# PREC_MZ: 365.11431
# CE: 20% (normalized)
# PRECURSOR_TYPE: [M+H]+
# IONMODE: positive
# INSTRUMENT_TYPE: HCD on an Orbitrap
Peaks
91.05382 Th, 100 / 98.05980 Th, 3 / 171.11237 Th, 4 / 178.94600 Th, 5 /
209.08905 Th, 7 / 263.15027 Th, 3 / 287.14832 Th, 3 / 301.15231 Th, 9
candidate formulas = C11H25ClN2O7S (-0.2 ppm), C15H19F3N2O3S (+0.5 ppm), C11H23Cl2FN4O4 (-2.8 ppm), C16H12F4N6 (+3.0 ppm), C12H27Cl2N2O4P (-4.2 ppm); 64 CHNOPSFCl formulas within 5 ppm
formula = C15H19F3N2O3S
precursor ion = C15H20F3N2O3S+
smiles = O=C(CCC(F)(F)F)N1CCN(S(=O)(=O)Cc2ccccc2)CC1
